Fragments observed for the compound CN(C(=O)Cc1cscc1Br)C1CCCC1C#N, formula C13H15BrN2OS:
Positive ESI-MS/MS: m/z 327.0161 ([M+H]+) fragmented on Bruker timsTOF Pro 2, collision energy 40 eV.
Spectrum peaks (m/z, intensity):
94.066;207
98.019;89
174.922;999
176.937;75
215.948;25
233.959;49
CCS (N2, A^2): 163.0
